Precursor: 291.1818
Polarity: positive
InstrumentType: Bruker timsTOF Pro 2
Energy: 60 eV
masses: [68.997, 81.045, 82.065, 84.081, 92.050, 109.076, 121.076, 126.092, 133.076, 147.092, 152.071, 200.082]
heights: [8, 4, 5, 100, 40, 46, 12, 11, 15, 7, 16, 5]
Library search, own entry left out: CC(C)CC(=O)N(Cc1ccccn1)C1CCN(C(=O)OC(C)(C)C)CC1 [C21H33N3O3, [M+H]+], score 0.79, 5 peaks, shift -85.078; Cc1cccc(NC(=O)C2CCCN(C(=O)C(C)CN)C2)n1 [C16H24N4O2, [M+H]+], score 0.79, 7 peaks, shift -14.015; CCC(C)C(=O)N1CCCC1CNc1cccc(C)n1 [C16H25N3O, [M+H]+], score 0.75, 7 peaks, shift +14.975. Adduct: [M+H]+. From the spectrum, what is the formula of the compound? C15H22N4O2. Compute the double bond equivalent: 7. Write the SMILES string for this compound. CNC(=O)CC(=O)N1CCCC1CNc1cccc(C)n1.
